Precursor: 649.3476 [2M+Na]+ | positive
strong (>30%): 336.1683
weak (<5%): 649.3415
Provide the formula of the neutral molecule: C18H23N3O2. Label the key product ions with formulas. 336.1683 C18H23N3NaO2+. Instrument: Bruker timsTOF Pro 2. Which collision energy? 20/40/60 eV combined. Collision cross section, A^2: 245.1.
